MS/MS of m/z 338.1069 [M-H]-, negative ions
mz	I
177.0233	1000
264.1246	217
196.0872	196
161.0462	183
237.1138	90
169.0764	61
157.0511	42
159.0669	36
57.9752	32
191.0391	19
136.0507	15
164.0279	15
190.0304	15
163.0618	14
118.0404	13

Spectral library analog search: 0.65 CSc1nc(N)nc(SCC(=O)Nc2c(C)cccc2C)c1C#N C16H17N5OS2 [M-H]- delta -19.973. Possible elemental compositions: C14H23F2NO2S2 (+1.0 ppm), C11H19ClF5N3O (+1.5 ppm), C18H18N3O2P (+1.5 ppm), C17H17N5OS (-3.6 ppm); 33 CHNOPSFCl formulas within 5 ppm. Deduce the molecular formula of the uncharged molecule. C17H17N5OS. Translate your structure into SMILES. Cc1ccc(C)c(NC(=O)CSc2ncnc3nc(C)ncc23)c1. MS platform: Orbitrap ID-X. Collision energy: NCE 60%.
